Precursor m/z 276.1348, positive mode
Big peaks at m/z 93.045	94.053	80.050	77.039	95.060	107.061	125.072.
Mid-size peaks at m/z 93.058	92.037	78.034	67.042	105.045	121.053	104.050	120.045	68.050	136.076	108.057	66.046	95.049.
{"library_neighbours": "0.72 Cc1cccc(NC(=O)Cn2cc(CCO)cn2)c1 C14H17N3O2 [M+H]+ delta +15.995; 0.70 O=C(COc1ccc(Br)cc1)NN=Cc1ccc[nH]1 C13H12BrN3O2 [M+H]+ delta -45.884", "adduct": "[M+H]+", "formula": "C14H17N3O3", "precursor_ion": "C14H18N3O3+", "groups": "amide, alcohol, methoxy, benzene ring, pyrazole", "smiles": "n1(CC(=O)Nc2ccc(OC)cc2)cc(CCO)cn1", "instrument": "Bruker timsTOF Pro 2", "collision_energy": "60 eV", "ccs": "168.3"}
